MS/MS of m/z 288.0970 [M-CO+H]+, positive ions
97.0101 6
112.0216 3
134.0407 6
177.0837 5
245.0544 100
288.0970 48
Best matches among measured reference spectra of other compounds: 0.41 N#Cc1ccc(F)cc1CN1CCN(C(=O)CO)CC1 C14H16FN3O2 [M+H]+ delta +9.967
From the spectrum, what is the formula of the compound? C16H14FN3OS
Molecular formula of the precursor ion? C15H15FN3S+
Annotate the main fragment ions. 245.0544 C13H10FN2S+; 177.0837 C10H10FN2+; 134.0407 C8H5FN+; 97.0101 C5H5S+
Putative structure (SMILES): N#Cc1ccc(F)c(CN2CCNC(=O)C2c2cccs2)c1
What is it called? 4-fluoro-3-{[3-oxo-2-(thiophen-2-yl)piperazin-1-yl]methyl}benzonitrile
Which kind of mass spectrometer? Bruker timsTOF Pro 2
Collision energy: 20 eV
Collision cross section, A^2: 166.1
